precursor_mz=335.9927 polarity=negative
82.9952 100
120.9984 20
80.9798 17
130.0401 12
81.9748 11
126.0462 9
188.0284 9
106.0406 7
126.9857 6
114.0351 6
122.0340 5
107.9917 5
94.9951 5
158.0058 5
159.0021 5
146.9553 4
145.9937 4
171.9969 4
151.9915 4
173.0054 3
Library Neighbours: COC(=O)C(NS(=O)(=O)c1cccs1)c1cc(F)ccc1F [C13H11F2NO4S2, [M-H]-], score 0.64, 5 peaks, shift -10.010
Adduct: [M-H]-
Formula: C10H9F2N3O4S2
Fragments: 126.0462 C5H5FN3-; 106.0406 C5H4N3-; 80.9798 C4HS-
Rdbe: 7
Smiles: Cc1[nH]nc(C(F)F)c1NS(=O)(=O)c1csc(C(=O)O)c1
Instrument: Bruker timsTOF Pro 2
Collision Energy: 60 eV
Ccs: 165.7
